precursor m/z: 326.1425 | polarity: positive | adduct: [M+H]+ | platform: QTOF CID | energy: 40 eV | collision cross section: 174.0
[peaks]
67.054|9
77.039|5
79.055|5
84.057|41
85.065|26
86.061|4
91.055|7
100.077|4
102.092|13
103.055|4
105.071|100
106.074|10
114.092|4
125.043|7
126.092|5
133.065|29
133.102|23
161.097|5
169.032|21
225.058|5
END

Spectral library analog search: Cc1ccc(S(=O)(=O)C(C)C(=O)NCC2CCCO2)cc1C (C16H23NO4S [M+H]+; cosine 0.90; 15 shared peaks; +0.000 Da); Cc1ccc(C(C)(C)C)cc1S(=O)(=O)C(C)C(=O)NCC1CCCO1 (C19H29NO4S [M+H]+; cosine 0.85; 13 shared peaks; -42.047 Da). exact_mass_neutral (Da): 325.1348. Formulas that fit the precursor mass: C16H23NO4S (+1.4 ppm), C13H24FNO5S (-2.1 ppm), C12H22F2N3O3P (-4.5 ppm), C15H26Cl2FNO (-7.1 ppm), C12H16F5N5 (+8.1 ppm); 38 CHNOPSFCl formulas within 10 ppm. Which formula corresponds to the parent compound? C16H23NO4S. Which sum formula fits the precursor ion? C16H24NO4S+. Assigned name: 2-(2,4-dimethylbenzenesulfonyl)-N-[(oxolan-2-yl)methyl]propanamide. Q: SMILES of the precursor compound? Cc1ccc(S(=O)(=O)C(C)C(=O)NCC2CCCO2)c(C)c1.
